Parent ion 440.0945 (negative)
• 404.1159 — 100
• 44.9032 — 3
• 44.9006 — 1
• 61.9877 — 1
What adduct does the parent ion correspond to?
[M+Cl]-
What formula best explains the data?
C23H20ClN3O2
Main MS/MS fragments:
404.1159 C23H19ClN3O2-
Groups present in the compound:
amide; benzene ring; pyridine; aryl chloride
SMILES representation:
Clc1ccc(C2(CNC(=O)c3ccc(NC(=O)c4ccncc4)cc3)CC2)cc1
Instrument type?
Orbitrap ID-X
Which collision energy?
NCE 15
